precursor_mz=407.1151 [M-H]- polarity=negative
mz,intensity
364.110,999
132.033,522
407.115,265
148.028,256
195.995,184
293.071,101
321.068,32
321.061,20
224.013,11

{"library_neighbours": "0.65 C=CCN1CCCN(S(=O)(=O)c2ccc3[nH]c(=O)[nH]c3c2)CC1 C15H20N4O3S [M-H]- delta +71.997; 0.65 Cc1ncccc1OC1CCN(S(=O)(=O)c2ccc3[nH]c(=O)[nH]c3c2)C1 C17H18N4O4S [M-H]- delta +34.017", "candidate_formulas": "C16H20N6O5S (+1.9 ppm), C11H21ClN10O3S (+4.0 ppm), C10H25ClN6O7S (+7.3 ppm); 199 CHNOPSFCl formulas within 10 ppm", "formula": "C16H20N6O5S", "fragments": "364.110 C15H18N5O4S-; 321.068 C13H13N4O4S-; 293.071 C12H13N4O3S-", "smiles": "O=C(CN1CCN(S(=O)(=O)c2ccc3[nH]c(=O)[nH]c3c2)CC1)N1CCNC1=O", "instrument": "Bruker timsTOF Pro 2", "collision_energy": "40 eV", "ccs": "179.0"}
